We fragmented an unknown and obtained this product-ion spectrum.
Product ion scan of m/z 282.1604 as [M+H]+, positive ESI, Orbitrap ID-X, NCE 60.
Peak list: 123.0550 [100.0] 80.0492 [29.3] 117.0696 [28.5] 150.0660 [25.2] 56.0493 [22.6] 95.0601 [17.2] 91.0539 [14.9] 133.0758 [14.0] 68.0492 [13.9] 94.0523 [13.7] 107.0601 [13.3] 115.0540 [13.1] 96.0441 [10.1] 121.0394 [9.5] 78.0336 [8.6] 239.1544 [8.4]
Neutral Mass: 281.1528
Precursor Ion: C17H20N3O+
Fragments: 150.0660 C7H8N3O+, 133.0758 C8H9N2+, 123.0550 C6H7N2O+, 117.0696 C9H9+, 95.0601 C5H7N2+, 91.0539 C7H7+, 80.0492 C5H6N+, 56.0493 C3H6N+
Diagnostic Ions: 91.0539 = benzyl/tropylium
Formula: C17H19N3O
Rdbe: 10
Groups: amide; aniline nitrogen; benzene ring; pyridine; piperidine
Smiles: c1(N2CCC(c3ccccc3)CC2)ccncc1C(N)=O
